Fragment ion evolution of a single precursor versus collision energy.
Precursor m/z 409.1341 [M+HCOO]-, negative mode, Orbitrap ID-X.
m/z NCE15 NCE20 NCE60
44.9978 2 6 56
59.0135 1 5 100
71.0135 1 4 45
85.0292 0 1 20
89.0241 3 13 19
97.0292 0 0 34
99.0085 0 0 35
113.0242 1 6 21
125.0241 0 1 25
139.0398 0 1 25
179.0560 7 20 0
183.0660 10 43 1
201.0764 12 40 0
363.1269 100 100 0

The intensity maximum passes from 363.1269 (C15H23O10-) at low energy to 59.0135 (C2H3O2-) at high energy.
1. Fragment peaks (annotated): 363.1269 C15H23O10-, 201.0764 C9H13O5-, 183.0660 C9H11O4-, 179.0560 C6H11O6-, 139.0398 C7H7O3-, 125.0241 C6H5O3-, 113.0242 C5H5O3-, 99.0085 C4H3O3-
2. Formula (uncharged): C15H24O10
3. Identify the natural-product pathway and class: Terpenoids / Monoterpenoids
4. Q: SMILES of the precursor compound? CC1(O)CC(O)C2(O)C=COC(OC3OC(CO)C(O)C(O)C3O)C12
5. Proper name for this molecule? Harpagide
